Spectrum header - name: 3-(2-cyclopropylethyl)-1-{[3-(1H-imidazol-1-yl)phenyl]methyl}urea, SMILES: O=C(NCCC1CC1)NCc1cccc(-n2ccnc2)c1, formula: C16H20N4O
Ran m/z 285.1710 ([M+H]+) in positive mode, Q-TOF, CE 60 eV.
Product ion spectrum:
mz,intensity,formula
77.039,49,C6H5+
89.039,123,C7H5+
90.046,147,C7H6+
103.054,96,
104.052,31,
116.050,101,C8H6N+
117.057,81,C8H7N+
130.065,358,
144.068,99,C9H8N2+
145.075,62,C9H9N2+
156.068,116,C10H8N2+
157.076,383,C10H9N2+
158.084,999,C10H10N2+
172.086,23,C10H10N3+
174.103,24,C10H12N3+
200.082,186,C11H10N3O+
